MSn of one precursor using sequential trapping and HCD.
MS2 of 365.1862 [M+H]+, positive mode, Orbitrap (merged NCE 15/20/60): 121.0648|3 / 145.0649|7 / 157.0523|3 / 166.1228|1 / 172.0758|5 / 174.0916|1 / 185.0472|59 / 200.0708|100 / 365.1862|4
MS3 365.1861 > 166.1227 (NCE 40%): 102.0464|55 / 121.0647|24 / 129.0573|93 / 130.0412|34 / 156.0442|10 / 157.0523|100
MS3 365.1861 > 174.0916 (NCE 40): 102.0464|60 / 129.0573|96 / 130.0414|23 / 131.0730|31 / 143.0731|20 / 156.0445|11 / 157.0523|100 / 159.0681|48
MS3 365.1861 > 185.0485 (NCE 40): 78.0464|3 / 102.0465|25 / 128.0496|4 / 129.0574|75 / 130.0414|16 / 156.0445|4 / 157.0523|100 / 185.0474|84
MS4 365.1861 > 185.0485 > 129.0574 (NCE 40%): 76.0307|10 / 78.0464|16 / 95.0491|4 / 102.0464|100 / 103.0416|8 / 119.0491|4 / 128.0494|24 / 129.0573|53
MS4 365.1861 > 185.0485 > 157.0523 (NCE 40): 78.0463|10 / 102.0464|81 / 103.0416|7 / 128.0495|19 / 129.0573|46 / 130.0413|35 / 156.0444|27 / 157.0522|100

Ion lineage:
C22H25N2O3+ -(C12H9NO2)-> C10H16NO+
C22H25N2O3+ -(C11H13NO2)-> C11H12NO+
C22H25N2O3+ -(C11H18NO)-> C11H7NO2+ -(C2O2)-> C9H7N+
C22H25N2O3+ -(C11H18NO)-> C11H7NO2+ -(CO)-> C10H7NO+
MolecularFormula: C22H24N2O3. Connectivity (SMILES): CCOc1ccccc1CCNC(=O)C=Cc1c[nH]c2c(OC)cccc12.
